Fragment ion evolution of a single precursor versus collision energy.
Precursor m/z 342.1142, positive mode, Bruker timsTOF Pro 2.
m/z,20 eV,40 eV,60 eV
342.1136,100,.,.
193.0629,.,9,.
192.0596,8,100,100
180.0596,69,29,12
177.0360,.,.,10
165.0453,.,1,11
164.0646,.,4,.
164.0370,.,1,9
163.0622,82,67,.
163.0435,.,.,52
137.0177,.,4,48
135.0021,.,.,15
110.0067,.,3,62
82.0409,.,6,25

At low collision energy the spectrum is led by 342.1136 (C15H16N7OS+); at high energy, 192.0596 (C9H10N3S+) takes over.
Question: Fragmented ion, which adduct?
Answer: [M+H]+
Question: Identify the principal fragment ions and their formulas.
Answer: 192.0596 C9H10N3S+; 180.0596 C8H10N3S+; 163.0622 C7H7N4O+; 137.0177 C6H5N2S+; 135.0021 C6H3N2S+
Question: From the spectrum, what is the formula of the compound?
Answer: C15H15N7OS
Question: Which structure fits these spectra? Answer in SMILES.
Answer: CCc1nc(NCCc2nnc3c(=O)[nH]ccn23)c2ccsc2n1
